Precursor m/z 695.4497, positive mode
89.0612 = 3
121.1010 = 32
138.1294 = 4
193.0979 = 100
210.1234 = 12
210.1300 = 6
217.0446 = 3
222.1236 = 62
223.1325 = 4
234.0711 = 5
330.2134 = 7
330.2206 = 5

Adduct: [2M+H]+
Formula: C19H29N3O3
Groups: amide; alcohol; piperidine; pyrimidine
Smiles: Cc1nc(C(C)(C)C)[nH]c(=O)c1C(=O)N1CCC2(O)CCCCC2C1
Instrument: Bruker timsTOF Pro 2
Collision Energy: 60 eV
Ccs: 270.6
